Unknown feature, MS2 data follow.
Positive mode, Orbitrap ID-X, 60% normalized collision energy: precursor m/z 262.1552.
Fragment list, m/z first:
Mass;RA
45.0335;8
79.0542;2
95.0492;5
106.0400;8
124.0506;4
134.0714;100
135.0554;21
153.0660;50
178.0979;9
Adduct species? [M+H]+. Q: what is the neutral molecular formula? C14H19N3O2. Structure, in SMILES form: O=C(c1n[nH]c2c1CCC2)N1CCOCC1C1CC1.
